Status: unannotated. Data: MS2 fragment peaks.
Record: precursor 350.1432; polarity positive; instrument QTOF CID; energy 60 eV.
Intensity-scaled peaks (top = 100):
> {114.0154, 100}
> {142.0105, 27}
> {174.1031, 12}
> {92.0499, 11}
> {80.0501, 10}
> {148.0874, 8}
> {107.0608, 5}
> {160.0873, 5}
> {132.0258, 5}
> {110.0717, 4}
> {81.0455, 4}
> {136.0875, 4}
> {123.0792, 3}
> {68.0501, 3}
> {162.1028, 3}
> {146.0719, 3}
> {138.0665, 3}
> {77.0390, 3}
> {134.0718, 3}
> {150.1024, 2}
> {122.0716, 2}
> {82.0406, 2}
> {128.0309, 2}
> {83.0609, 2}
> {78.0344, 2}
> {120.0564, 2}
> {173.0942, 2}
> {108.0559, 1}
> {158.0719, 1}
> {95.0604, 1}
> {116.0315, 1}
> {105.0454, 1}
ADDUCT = [M+H]+
FORMULA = C16H17F2N5O2
SMILES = c1(C2CCC(CNC(=O)c3ncc(F)cc3F)O2)nc(C2CC2)n[nH]1
